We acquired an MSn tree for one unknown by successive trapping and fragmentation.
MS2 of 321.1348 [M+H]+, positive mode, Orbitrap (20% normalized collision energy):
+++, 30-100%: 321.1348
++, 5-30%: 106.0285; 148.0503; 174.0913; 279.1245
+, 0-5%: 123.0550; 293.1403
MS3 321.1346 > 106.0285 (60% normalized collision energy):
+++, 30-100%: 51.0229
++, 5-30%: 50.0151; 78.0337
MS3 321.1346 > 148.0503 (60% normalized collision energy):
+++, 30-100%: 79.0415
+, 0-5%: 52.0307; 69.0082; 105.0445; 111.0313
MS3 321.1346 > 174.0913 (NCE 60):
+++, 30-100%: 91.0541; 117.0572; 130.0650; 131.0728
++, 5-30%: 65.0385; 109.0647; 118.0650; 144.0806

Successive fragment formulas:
C18H17N4O2+ -(C11H11NO)-> C7H6N3O+
C18H17N4O2+ -(C7H5N3O)-> C11H12NO+
1. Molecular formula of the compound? C18H16N4O2
2. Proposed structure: Cc1cccc(N2CC(c3noc(-c4ccncc4)n3)CC2=O)c1
